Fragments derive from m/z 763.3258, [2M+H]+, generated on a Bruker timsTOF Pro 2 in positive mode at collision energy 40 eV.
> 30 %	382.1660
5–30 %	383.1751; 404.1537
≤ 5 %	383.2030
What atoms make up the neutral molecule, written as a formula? C20H20FN5O2. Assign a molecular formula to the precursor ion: C40H41F2N10O4+.
